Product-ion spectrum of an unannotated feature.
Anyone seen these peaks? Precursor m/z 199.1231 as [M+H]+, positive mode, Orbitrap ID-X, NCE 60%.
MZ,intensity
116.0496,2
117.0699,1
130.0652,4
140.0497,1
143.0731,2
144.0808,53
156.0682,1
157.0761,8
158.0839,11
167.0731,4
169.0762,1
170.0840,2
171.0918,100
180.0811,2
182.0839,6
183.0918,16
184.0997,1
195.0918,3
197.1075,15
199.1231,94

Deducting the [M+H]+ adduct from the precursor gives 199.1231 - 1.0073 = 198.1158 Da.
Formula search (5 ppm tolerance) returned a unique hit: C13H14N2 [+0.6 ppm; RDBE 8].
Interpretation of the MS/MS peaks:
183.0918 C12H11N2+, loss of CH4
182.0839 C12H10N2+, loss of CH5
171.0918 C11H11N2+, loss of ethylene (C2H4)
167.0731 C12H9N+, loss of CH6N
158.0839 C10H10N2+, loss of C3H5
157.0761 C10H9N2+, loss of C3H6
What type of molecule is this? Benzoquinolines
The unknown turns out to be Tacrine; its formula is C13H14N2 and its SMILES is Nc1c2c(nc3ccccc13)CCCC2.
